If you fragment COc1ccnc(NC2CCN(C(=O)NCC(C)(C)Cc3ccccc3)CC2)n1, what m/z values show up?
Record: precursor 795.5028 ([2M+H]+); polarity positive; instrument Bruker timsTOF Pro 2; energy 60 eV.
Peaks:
235.1203:999[C11H15N4O2+] 398.2555:695[C22H32N5O2+] 209.1398:299[C10H17N4O+] 84.0815:226[C5H10N+] 126.0646:74[C5H8N3O+] 236.1159:65[C10H14N5O2+]
CCS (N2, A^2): 285.7
